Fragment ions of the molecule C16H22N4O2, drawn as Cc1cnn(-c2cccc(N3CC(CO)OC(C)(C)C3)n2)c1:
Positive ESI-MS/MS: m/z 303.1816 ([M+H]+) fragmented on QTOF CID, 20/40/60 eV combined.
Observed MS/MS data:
HIGH, above 30% of base peak | 303.1833 [C16H23N4O2+]
MID, 5-30% | 158.0742,187.0988 [C10H11N4+],231.1249 [C12H15N4O+],241.1458 [C14H17N4+],285.1719 [C16H21N4O+]
